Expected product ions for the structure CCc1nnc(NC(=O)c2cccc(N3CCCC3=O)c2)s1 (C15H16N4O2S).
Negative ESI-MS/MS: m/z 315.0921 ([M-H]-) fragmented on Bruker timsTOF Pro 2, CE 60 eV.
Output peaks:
Intense, >30% | 228.0784
Moderate, 5-30% | 84.0468 [C4H6NO-]; 159.0443 [C10H7O2-]; 160.0760 [C10H10NO-]; 172.0509
Faint, <5% | 185.0724 [C11H9N2O-]; 186.0292
Collision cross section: 183.1
